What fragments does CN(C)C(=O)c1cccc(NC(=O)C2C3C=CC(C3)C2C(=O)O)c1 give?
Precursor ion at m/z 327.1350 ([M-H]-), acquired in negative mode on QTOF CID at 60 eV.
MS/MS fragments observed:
91.0419:7 92.0493:7[C6H6N-] 105.0571:11 120.0455:12[C7H6NO-] 135.0927:6[C8H11N2-] 144.0446:7[C9H6NO-] 145.0533:5[C9H7NO-] 146.0621:7[C9H8NO-] 161.0723:21[C9H9N2O-] 163.0880:100[C9H11N2O-] 187.0896:6[C11H11N2O-] 217.0990:21[C12H13N2O2-]
CCS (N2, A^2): 248.6
